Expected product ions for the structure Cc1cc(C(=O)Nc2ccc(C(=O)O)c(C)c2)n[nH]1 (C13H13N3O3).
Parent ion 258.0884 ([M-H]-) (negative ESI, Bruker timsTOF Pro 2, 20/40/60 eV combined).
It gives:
strong (>30%): 106.0668 214.0985
medium (5-30%): 81.0466 130.0670 132.0449 171.0923 174.0561 215.0829 258.0880
